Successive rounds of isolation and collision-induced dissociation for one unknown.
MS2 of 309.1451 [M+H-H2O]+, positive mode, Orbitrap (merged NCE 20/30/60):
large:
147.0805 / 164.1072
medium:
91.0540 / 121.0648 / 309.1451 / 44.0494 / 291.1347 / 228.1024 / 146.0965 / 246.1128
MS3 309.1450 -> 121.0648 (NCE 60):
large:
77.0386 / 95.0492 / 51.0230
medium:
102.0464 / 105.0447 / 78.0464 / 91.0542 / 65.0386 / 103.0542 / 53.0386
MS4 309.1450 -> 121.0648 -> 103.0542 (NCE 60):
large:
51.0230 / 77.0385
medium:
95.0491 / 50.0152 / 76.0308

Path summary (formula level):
C15H21N2O5+ -(C7H12N2O4)-> C8H9O+ -(H2O)-> C8H7+
{"formula": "C15H22N2O6", "class": "Carboxylic acids and derivatives / Amino acids, peptides, and analogues", "smiles": "CC(NC(=O)C(N)CC(O)C(=O)O)C(O)C12CC1CC=CC2=O"}
